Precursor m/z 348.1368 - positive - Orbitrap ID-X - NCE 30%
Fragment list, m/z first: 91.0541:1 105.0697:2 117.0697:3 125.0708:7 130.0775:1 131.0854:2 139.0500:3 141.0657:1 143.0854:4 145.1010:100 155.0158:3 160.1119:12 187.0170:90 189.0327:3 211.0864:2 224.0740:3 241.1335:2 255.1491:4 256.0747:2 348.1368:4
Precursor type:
[M+H]+
Determine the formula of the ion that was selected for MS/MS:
C17H22N3O3S+
Loss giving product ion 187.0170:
C11H15N
Proposed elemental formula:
C17H21N3O3S
What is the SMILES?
Cc1cccc(C2CCCN2S(=O)(=O)c2cnn3c2OCCC3)c1
